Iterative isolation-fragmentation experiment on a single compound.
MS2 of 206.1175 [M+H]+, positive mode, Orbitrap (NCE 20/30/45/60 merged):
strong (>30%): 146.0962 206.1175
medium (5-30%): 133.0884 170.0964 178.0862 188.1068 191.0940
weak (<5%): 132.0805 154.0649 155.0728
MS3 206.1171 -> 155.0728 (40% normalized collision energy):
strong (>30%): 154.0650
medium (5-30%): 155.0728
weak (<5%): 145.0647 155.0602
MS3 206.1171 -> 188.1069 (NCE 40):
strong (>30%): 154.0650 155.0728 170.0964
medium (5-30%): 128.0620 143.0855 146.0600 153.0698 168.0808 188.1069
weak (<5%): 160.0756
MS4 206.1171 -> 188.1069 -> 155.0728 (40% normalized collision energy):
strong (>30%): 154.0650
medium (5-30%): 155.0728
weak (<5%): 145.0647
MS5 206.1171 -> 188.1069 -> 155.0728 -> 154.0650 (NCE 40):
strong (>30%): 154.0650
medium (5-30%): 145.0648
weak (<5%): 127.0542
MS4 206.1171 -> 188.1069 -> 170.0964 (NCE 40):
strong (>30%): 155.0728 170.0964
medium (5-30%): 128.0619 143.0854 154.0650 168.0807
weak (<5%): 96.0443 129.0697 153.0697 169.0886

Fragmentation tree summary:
C12H16NO2+ -(CH7O2)-> C11H9N+
C12H16NO2+ -(H2O)-> C12H14NO+ -(CH5O)-> C11H9N+ -(H)-> C11H8N+
C12H16NO2+ -(H2O)-> C12H14NO+ -(H2O)-> C12H12N+
Formula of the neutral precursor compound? C12H15NO2
Best-matching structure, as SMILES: C1CCc2cc(CC(=O)O)ccc2N1C
Which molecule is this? 2-(1-methyl-1,2,3,4-tetrahydroquinolin-6-yl)acetic acid
